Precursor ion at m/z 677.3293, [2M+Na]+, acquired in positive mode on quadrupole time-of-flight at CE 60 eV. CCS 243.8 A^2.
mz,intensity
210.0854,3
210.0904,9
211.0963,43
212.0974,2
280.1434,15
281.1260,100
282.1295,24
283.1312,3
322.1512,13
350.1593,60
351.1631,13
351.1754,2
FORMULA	C17H21N5O2
SMILES	CC(=O)NCc1cn(C2CCCN(c3ccc(C)cc3)C2=O)nn1
